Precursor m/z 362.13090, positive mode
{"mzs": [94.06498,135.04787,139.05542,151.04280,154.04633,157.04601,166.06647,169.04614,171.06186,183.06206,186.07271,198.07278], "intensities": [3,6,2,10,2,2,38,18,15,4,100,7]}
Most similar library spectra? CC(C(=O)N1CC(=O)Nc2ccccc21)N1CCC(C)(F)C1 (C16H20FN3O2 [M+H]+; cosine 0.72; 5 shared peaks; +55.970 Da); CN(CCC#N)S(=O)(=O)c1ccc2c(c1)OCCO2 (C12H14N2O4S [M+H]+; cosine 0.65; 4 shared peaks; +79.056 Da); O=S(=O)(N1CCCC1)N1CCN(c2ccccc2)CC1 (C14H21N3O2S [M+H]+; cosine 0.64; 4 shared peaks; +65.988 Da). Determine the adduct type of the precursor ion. [M+H]+. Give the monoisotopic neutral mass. 361.1238. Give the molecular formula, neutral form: C18H17F2N3O3. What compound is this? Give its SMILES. O=C(Nc1ccccc1)NC1C(=O)NCC1c1c(F)cc(OC)cc1F. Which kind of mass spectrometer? Orbitrap ID-X. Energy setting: 60% (normalized).
